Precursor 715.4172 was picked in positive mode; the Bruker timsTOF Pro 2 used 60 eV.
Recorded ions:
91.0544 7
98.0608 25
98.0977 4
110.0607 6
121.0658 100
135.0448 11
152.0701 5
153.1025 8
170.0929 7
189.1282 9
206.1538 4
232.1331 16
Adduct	[2M+H]+
Formula	C20H27N3O3
Rdbe	9
Groups	methoxy, urea, benzene ring
Name	1-[(3,5-dimethyl-1,2-oxazol-4-yl)methyl]-3-{[1-(2-methoxyphenyl)cyclopentyl]methyl}urea
Smiles	C1(CNC(=O)NCc2c(C)noc2C)(c2ccccc2OC)CCCC1
